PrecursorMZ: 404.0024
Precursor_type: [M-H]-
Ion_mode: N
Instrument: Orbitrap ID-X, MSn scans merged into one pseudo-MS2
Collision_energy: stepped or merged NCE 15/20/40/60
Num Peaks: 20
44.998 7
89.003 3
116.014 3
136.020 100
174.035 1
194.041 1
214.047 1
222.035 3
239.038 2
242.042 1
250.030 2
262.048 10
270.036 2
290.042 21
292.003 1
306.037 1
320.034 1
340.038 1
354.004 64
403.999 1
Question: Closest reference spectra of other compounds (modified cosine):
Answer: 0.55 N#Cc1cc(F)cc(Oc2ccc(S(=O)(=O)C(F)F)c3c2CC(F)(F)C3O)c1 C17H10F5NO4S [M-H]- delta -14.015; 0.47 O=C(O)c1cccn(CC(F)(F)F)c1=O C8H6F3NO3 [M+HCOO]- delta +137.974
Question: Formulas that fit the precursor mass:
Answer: C16H9ClFN5O3S (-0.5 ppm), C16H8F5NO4S (+0.6 ppm), C13H16Cl2F2NO5P (-3.6 ppm), C12H15F3NO5PS2 (+3.8 ppm), C10H14Cl2FN5O5S (+4.9 ppm); 111 CHNOPSFCl formulas within 5 ppm
Question: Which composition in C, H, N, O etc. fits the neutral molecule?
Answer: C16H8F5NO4S
Question: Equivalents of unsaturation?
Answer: 11
Question: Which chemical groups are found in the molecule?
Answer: sulfone, alcohol, nitrile, benzene ring, aryl fluoride
Question: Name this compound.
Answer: HIF-2alpha-IN-1
Question: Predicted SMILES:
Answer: c1(C(F)F)c(Oc2cc(F)cc(C#N)c2)ccc2c1C(O)C(F)(F)S2(=O)=O
